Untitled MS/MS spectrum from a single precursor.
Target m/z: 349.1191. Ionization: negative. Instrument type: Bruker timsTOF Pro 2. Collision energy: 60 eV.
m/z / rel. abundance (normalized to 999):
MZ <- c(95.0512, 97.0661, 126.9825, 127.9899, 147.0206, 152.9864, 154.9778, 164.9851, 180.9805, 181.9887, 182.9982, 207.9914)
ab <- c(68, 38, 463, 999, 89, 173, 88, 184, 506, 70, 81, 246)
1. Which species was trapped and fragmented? [M-H]-
2. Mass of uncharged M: 350.1258
3. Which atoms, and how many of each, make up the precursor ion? C15H18ClN6O2-
4. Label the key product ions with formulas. 180.9805 C7H2ClN2O2-; 164.9851 C7H2ClN2O-; 127.9899 C5H3ClNO-
5. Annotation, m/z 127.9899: C5H3ClNO-
6. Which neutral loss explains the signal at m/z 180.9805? C8H16N4
7. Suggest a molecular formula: C15H19ClN6O2
8. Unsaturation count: 9
9. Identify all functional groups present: amide; pyridine; aryl chloride
10. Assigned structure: Cn1nnnc1CNC(=O)c1cnc(OC2CCCCC2)c(Cl)c1
